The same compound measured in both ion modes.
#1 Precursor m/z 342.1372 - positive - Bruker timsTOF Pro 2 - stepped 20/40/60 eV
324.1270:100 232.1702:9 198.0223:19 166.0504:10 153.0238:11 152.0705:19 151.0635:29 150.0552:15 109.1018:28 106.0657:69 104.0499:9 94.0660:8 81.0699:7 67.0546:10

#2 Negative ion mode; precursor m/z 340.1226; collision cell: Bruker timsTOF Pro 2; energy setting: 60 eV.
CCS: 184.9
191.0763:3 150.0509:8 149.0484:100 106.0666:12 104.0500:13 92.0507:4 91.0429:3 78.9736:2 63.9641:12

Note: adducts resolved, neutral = 341.1299 from 342.1372 as [M+H]+, 341.1299 from 340.1226 as [M-H]-.
formula	C16H23NO5S
fragments	from the [M-H]- precursor, 149.0484 C8H7NO2-; 106.0666 C7H8N-; 104.0500 C7H6N-; 92.0507 C6H6N-; 63.9641 O2S-
smiles	CC1(C)CCCC(CS(=O)(=O)Nc2ccc(CC(=O)O)cc2)O1
